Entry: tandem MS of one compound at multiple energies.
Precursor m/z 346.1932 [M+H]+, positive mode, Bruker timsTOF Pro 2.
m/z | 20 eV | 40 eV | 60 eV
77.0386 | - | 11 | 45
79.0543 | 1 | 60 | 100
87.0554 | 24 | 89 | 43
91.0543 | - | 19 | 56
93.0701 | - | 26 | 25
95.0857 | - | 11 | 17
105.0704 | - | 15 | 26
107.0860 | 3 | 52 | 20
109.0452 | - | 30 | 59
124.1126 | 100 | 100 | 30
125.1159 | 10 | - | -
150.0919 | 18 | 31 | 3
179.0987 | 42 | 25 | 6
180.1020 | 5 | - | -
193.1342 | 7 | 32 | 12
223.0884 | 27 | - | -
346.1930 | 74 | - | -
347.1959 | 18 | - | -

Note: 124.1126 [C8H14N+] is the top peak at low CE, replaced by 79.0543 [C6H7+] once the energy is high.
1. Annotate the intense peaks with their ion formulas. 223.0884 C11H12FN2O2+; 179.0987 C10H12FN2+; 150.0919 C9H12NO+; 124.1126 C8H14N+; 109.0452 C7H6F+; 107.0860 C8H11+; 105.0704 C8H9+; 95.0857 C7H11+
2. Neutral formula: C19H24FN3O2
3. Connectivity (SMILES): O=C(Cc1cccc(F)c1)NCCNC(=O)N1CC2CC=CCC2C1
